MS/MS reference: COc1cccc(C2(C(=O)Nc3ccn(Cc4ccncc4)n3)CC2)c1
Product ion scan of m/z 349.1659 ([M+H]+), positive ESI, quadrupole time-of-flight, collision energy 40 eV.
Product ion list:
91.0555 55 C7H7+
115.0552 13 C9H7+
117.0708 22 C9H9+
132.0580 16 C7H6N3+
147.0812 100 C10H11O+
238.0980 14 C14H12N3O+
239.1059 22
331.1568 19 C20H19N4O+
CCS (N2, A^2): 190.8
